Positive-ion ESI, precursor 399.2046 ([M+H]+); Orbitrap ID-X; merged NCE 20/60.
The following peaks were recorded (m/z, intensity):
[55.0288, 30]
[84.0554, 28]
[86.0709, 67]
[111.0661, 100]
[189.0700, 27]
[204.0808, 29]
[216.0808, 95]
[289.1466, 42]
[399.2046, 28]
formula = C22H22N8
smiles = C(=NNC1=NCCN1)c1c2ccccc2c(C=NNC2=NCCN2)c2ccccc12
name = Bisantrene
